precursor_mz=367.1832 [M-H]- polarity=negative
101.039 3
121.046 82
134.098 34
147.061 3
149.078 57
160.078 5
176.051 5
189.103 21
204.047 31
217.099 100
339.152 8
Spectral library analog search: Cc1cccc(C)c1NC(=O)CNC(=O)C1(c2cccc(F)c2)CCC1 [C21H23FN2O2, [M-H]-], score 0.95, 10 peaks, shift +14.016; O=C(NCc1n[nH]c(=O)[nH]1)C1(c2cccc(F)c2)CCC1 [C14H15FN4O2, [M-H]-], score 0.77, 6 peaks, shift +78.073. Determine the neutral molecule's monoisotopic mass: 368.1900. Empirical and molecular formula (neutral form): C22H25FN2O2. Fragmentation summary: 217.099 C12H13N2O2-; 204.047 C11H7FNO2-; 149.078 C10H10F-; 134.098 C9H12N-; 121.046 C8H6F-. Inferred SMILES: C(NC(=O)C1(c2cccc(F)c2)CCC1)C(=O)Nc1c(C)cc(C)cc1C. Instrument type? Bruker timsTOF Pro 2. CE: 40 eV. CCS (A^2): 195.3.
